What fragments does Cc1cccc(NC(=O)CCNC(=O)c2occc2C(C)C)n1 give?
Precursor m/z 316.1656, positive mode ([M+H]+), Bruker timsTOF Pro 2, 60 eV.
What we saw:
intense (>30%) at m/z 91.055 [C7H7+] 92.050 [C6H6N+] 109.029 [C6H5O2+] 109.076 [C6H9N2+] 137.060 [C8H9O2+].
moderate (5-30%) at m/z 65.039 [C5H5+] 77.039 [C6H5+] 79.054 [C6H7+] 81.070 [C6H9+] 95.050 [C6H7O+] 109.065 [C7H9O+] 110.073 119.049 [C8H7O+] 121.076 [C7H9N2+] 145.076 [C9H9N2+].
faint (<5%) at m/z 81.034.
Ion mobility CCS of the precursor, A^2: 176.3
